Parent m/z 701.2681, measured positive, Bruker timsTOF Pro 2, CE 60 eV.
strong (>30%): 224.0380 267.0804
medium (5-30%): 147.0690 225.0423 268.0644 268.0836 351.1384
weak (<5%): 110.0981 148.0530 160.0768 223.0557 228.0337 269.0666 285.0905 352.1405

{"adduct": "[2M+H]+", "formula": "C17H22N2O4S", "fragments": "285.0905 C12H17N2O4S+; 268.0644 C12H14NO4S+; 224.0380 C10H10NO3S+; 160.0768 C10H10NO+", "groups": "amide, sulfonamide, benzene ring, morpholine", "smiles": "O=C(c1ccc(S(=O)(=O)NC2CC2)cc1)N1CCOCC12CCC2"}
